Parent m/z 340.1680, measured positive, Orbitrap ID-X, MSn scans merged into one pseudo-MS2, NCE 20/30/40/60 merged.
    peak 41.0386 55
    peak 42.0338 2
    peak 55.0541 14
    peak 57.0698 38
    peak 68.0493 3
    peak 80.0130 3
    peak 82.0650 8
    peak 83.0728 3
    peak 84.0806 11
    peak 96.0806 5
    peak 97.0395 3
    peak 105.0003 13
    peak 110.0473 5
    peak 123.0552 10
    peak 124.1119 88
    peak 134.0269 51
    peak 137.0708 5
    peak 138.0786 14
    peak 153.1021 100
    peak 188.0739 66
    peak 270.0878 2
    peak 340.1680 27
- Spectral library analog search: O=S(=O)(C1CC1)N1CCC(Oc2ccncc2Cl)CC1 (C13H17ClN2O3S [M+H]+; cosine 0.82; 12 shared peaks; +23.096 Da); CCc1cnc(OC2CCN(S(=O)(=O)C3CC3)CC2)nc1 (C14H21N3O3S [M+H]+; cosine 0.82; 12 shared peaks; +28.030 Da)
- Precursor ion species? [M+H]+
- Provide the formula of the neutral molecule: C16H25N3O3S
- Formula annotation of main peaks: 188.0739 C8H14NO2S+, 153.1021 C8H13N2O+, 138.0786 C7H10N2O+, 134.0269 C4H8NO2S+, 105.0003 C3H5O2S+, 57.0698 C4H9+, 55.0541 C4H7+, 41.0386 C3H5+
- Determine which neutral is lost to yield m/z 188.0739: C8H12N2O
- Informative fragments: 57.0698 = butyl cation
- Suggested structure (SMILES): CC(C)(C)c1ccc(OCC2CCN(S(=O)(=O)C3CC3)C2)nn1
